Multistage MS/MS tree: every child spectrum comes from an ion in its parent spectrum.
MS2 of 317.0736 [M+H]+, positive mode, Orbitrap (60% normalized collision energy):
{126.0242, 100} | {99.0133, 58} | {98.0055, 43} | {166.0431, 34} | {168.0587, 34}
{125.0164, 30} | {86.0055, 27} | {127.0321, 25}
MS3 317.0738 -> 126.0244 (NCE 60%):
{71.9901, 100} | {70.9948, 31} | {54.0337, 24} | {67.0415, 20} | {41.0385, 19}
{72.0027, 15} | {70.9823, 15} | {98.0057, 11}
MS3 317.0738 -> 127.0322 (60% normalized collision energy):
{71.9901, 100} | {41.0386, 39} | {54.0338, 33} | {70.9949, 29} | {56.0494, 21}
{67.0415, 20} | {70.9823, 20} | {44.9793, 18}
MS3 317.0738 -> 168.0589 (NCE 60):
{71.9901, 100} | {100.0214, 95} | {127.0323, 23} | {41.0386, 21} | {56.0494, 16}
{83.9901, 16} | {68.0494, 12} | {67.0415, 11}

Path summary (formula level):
C11H17N4O3S2+ -(C4H7NO3S)-> C7H10N3S+
formula	C11H16N4O3S2
smiles	CCc1nc2sc(C)nn2c1S(=O)(=O)N1CCOCC1
name	4-({6-ETHYL-2-METHYLIMIDAZO[2,1-B][1,3,4]THIADIAZOL-5-YL}SULFONYL)MORPHOLINE
